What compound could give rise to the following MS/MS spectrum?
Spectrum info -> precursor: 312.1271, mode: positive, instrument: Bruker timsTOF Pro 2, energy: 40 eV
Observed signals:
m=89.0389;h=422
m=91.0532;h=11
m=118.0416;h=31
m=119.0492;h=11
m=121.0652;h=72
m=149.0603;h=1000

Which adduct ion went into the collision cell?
[M+H]+
Molecule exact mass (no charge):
311.1191
Elemental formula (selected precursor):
C15H22NO4S+
Annotated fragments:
149.0603 C9H9O2+; 121.0652 C8H9O+; 118.0416 C8H6O+; 89.0389 C7H5+
Can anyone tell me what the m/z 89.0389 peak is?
C7H5+
Anyone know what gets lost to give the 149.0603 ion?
C6H13NO2S
Elemental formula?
C15H21NO4S
Count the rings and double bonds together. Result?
6
What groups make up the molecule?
amide, methoxy, benzene ring
Title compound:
4-[4-(methoxymethyl)benzoyl]-5-methyl-1lambda6,4-thiazepane-1,1-dione
Please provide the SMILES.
COCc1ccc(C(=O)N2CCS(=O)(=O)CCC2C)cc1
